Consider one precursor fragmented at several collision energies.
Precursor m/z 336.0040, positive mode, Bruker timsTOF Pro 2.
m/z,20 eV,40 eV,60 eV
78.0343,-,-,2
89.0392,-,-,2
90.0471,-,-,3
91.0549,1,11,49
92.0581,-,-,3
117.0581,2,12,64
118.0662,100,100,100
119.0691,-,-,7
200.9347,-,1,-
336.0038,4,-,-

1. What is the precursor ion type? [M+H]+
2. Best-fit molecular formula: C15H11BrFNO2
3. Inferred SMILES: O=C(OC1CCc2cccnc21)c1ccc(F)cc1Br
